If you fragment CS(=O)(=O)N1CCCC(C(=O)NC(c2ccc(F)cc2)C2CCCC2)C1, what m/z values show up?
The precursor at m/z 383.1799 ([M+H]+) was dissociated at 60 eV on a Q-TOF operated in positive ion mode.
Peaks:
strong (>30%): 109.0454
medium (5-30%): 84.0812 162.0587
weak (<5%): 83.0298 135.0610
Ion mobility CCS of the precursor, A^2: 186.8
